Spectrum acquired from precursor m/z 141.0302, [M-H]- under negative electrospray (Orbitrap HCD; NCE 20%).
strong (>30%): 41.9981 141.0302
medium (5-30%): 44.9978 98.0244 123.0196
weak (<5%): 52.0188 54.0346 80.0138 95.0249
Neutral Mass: 142.0378
Formula: C5H6N2O3
Fragments: 123.0196 C5H3N2O2-; 41.9981 CNO-
Smiles: O=c1[nH]cc(CO)c(=O)[nH]1
Name: 5-Hydroxymethyluracil
